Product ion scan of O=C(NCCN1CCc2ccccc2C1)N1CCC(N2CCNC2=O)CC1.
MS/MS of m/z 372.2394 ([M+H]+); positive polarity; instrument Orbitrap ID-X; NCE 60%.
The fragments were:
55.0539 4 | 56.0492 13 | 71.0600 6 | 72.0804 30 | 84.0804 33 | 99.0549 100 | 105.0696 5 | 117.0696 4 | 119.0852 22 | 125.0706 19 | 133.0882 4 | 153.1019 23 | 160.1117 8 | 170.1285 14 | 203.1177 41 | 239.1501 11
